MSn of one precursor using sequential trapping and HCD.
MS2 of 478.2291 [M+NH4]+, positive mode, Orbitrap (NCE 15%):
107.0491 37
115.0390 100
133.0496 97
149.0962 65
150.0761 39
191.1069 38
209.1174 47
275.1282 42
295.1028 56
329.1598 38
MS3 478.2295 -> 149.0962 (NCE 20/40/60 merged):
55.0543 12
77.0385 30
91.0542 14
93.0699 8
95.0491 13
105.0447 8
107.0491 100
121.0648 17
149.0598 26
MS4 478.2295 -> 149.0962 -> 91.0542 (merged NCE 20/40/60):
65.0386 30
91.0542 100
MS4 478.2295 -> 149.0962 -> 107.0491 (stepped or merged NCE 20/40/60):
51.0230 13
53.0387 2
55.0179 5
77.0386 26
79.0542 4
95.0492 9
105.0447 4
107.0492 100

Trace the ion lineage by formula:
C21H36NO11+ -(C11H23NO10)-> C10H13O+ -(C3H6O)-> C7H7+
C21H36NO11+ -(C11H23NO10)-> C10H13O+ -(C3H6)-> C7H7O+
Question: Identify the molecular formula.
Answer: C21H32O11
Question: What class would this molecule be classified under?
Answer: Lipids and lipid-like molecules > Fatty Acyls > Fatty acyl glycosides
Question: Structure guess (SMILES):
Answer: CC(CCc1ccc(O)cc1)OC1OC(COC2OCC(O)(CO)C2O)C(O)C(O)C1O
